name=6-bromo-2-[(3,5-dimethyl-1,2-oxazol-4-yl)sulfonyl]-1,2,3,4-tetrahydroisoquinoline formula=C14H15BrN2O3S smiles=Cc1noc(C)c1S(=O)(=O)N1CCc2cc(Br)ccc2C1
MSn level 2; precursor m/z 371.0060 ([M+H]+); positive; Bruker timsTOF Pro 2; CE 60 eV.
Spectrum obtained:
strong (>30%): 115.055 [C9H7+] 116.062 [C9H8+] 129.055 130.066 [C9H8N+] 182.980 [C8H8Br+] 207.971
CCS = 172.3
